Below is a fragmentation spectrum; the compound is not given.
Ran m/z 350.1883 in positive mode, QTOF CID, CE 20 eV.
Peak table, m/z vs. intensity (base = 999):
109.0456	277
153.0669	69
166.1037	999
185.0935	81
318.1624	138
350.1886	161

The [M+H]+ assignment implies a neutral mass of 350.1883 - 1.0073 = 349.1810 Da.
There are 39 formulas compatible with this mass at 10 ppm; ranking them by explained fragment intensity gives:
C15H25F2N3O4 -0.8 ppm, 100%
C18H24FN3O3 +2.4 ppm, 100%
C11H21F2N9O2 +6.9 ppm, 100%
Fragments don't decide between C18H24FN3O3 and C15H25F2N3O4 here. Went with C18H24FN3O3 (+2.4 ppm, RDBE 8).
The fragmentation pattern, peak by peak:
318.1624 C17H21FN3O2+, loss of methanol (CH4O)
185.0935 C8H13N2O3+, loss of C10H12FN
166.1037 C10H13FN+, loss of C8H12N2O3
109.0456 C7H6F+, loss of C11H19N3O3; fluorobenzyl
Bond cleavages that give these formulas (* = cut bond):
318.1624 *C(=O)N1CCCC(NC(=O)N(Cc2ccccc2F)C2CC2)C1
185.0935 *C(=O)NC1CCCN(C(=O)OC)C1
166.1037 *N(Cc1ccccc1F)C1CC1
109.0456 *Cc1ccccc1F
All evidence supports C18H24FN3O3 with the connectivity COC(=O)N1CCCC(NC(=O)N(Cc2ccccc2F)C2CC2)C1.
